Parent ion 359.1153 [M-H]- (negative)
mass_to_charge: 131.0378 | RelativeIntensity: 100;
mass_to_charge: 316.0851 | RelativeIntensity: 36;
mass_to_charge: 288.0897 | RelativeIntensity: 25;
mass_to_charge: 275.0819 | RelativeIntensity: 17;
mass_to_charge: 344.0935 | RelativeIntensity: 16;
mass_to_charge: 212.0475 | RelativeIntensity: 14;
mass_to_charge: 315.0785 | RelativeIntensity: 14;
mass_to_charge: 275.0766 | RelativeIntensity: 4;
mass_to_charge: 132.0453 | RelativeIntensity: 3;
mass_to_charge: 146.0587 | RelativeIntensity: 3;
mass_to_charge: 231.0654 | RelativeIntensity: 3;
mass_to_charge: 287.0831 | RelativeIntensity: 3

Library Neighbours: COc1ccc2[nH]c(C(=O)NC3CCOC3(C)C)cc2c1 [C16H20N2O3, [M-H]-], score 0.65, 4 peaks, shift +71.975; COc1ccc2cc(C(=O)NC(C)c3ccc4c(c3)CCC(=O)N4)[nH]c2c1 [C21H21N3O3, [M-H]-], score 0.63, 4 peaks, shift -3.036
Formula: C20H16N4O3
Smiles: COc1ccc2cc(C(=O)Nc3cccc(-c4ccc(=O)[nH]n4)c3)[nH]c2c1
Instrument: Bruker timsTOF Pro 2
Collision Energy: 40 eV
Ccs: 195.5
